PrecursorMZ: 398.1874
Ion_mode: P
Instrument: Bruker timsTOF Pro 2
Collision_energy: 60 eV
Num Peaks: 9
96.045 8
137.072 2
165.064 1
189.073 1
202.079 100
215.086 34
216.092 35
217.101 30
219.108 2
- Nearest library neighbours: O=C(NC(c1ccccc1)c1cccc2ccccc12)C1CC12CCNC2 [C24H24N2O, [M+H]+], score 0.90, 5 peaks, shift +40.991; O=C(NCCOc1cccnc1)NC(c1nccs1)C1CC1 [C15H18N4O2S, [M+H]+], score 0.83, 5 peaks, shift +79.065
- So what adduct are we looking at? [M+H]+
- Monoisotopic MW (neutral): 397.1790
- Molecular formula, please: C25H23N3O2
- Assign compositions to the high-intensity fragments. 217.101 C17H13+; 215.086 C17H11+
- Canonical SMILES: Cc1nc(C)c(CC(=O)NC(c2ccccc2)c2cccc3ccccc23)c(=O)[nH]1
